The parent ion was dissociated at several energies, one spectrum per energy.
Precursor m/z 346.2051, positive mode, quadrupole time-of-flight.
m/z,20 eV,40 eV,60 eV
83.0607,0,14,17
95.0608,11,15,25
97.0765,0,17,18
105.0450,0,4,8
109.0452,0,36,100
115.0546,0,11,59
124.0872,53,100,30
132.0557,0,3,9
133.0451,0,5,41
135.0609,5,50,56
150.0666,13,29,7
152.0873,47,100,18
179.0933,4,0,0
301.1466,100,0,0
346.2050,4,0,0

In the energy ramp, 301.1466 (C16H18FN4O+) starts as the base peak and 109.0452 (C7H6F+) ends as it.
1. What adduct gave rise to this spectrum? [M+H]+
2. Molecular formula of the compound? C18H24FN5O
3. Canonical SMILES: CN(C)C(CNC(=O)NC1CC1c1cccc(F)c1)c1cnn(C)c1
4. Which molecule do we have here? 1-[2-(dimethylamino)-2-(1-methyl-1H-pyrazol-4-yl)ethyl]-3-[2-(3-fluorophenyl)cyclopropyl]urea
